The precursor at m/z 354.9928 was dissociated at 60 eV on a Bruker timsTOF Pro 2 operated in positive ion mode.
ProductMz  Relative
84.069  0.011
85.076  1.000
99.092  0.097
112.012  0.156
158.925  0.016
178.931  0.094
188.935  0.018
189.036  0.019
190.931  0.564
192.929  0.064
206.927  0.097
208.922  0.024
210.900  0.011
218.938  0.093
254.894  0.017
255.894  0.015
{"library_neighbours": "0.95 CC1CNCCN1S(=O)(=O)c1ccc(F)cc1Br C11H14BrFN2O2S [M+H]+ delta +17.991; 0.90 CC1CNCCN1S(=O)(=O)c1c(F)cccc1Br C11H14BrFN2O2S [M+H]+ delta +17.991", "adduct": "[M+H]+", "formula": "C11H13BrF2N2O2S", "precursor_ion": "C11H14BrF2N2O2S+", "fragments": "190.931 C6H2BrF2+; 112.012 C6H2F2+; 85.076 C4H9N2+", "smiles": "CC1CNCCN1S(=O)(=O)c1cc(Br)c(F)cc1F", "name": "1-(5-bromo-2,4-difluorobenzenesulfonyl)-2-methylpiperazine"}
